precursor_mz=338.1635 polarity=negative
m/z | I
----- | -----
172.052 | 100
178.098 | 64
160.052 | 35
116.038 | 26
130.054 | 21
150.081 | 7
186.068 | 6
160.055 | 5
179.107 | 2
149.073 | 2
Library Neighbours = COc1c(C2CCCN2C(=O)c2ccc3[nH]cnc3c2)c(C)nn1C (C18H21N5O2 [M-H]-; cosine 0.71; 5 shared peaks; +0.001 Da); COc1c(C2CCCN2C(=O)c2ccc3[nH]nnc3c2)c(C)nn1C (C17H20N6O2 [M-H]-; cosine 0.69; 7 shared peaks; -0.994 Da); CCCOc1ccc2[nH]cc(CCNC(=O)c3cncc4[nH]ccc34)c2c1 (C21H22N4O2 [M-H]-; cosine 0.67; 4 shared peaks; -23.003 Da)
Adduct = [M-H]-
Formula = C18H21N5O2
Precursor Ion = C18H20N5O2-
Fragments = 178.098 C9H12N3O-; 172.052 C9H6N3O-; 160.052 C8H6N3O-
Groups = amide, methoxy, benzene ring, pyrrolidine, pyrazole
Smiles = COc1c(C2CCCN2C(=O)c2cccc3[nH]ncc23)c(C)nn1C
Instrument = Bruker timsTOF Pro 2
Collision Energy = 40 eV
Ccs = 176.8
